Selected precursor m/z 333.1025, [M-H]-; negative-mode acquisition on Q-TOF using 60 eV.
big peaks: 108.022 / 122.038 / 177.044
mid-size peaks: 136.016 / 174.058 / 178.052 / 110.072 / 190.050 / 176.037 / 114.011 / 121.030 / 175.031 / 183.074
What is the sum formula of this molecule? C15H18N4O3S
SMILES: COc1cccc(C(=O)N2CCN(c3nnc(C)s3)CC2)c1O
